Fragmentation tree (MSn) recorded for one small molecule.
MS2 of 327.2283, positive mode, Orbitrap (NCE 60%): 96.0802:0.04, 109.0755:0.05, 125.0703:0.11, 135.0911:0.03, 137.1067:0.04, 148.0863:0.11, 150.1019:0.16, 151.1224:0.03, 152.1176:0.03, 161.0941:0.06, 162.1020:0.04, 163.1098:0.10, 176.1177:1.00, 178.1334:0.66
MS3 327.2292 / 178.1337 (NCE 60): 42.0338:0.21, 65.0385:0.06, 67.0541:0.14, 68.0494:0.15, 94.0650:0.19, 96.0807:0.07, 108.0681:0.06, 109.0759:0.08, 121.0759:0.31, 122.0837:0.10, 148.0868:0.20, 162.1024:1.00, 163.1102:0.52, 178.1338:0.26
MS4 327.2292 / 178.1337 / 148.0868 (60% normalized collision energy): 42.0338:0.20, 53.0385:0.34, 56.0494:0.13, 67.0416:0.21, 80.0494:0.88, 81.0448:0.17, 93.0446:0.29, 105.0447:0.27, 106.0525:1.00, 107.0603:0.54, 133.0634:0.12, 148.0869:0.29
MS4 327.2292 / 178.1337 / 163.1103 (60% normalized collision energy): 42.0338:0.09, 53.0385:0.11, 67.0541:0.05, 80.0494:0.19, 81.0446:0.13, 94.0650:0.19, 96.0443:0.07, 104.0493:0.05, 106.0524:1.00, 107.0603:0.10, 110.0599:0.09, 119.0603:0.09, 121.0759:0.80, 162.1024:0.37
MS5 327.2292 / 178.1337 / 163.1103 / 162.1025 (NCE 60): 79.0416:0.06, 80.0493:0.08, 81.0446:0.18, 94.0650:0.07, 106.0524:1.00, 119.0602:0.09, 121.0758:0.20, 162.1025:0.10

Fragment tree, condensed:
C18H27N6+, minus C8H11N3 gives C10H16N3+, minus C2H6 gives C8H10N3+
C18H27N6+, minus C8H11N3 gives C10H16N3+, minus CH3 gives C9H13N3+, minus H gives C9H12N3+
Which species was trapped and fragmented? [M+H]+. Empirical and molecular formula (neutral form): C18H26N6. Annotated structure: CCc1c(C)nc(C)nc1N1CCN(c2nc(C)cc(C)n2)CC1.
